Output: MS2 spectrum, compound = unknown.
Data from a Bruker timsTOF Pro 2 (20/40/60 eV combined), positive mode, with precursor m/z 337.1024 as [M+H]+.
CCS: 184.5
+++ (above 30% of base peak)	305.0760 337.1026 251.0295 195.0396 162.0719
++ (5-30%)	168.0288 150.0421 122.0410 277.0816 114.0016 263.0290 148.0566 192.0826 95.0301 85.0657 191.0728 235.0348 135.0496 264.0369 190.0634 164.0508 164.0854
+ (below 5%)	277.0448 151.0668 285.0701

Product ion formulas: 305.0760 C15H14FN2O2S+, 251.0295 C11H8FN2O2S+, 195.0396 C9H8FN2S+. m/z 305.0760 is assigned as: C15H14FN2O2S+. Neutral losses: CH4O (methanol) to 305.0760. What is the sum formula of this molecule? C16H17FN2O3S. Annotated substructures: amide; methoxy; benzene ring; thiazole; aryl fluoride. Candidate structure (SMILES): O(C)C(C(=O)Nc1ccc(Oc2nc(C)cs2)c(F)c1)C1CC1.
